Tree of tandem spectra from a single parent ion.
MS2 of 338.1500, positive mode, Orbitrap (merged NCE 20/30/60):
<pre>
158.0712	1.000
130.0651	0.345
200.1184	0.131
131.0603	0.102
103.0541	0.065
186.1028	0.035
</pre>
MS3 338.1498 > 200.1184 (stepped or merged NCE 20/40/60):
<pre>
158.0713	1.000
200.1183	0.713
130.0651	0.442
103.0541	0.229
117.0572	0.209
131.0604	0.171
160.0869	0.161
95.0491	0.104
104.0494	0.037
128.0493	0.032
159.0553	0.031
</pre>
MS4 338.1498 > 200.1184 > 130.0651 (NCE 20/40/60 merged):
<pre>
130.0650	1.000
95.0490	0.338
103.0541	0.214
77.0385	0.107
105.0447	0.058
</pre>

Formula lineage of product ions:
C19H20N3O3+ -(C7H6O3)-> C12H14N3+
Precursor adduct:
[M+H]+
Neutral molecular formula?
C19H19N3O3
Is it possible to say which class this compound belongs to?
Organooxygen compounds / Carbonyl compounds
SMILES:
c1(OCc2cccnc2-c2ccnn2C(C)C)cccc(O)c1C=O
Name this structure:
Voxelotor
